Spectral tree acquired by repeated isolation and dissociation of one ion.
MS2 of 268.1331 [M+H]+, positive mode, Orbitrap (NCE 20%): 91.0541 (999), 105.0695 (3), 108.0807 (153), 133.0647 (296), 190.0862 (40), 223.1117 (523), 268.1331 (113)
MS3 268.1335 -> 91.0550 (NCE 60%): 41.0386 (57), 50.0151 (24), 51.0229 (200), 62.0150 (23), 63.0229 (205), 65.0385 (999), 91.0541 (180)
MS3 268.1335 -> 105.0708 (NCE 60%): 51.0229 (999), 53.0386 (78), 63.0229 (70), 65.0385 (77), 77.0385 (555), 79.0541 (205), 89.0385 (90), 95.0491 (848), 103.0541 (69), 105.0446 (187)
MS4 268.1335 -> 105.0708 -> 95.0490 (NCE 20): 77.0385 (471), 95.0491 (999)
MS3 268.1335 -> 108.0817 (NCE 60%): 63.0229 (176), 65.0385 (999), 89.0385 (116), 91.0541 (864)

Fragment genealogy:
C17H18NO2+ -(C10H11NO2)-> C7H7+
C17H18NO2+ -(C9H9NO2)-> C8H9+
C17H18NO2+ -(C10H8O2)-> C7H10N+
Q: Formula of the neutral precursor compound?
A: C17H17NO2
Q: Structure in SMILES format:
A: O=C(NCc1ccccc1)C1CCOc2ccccc21
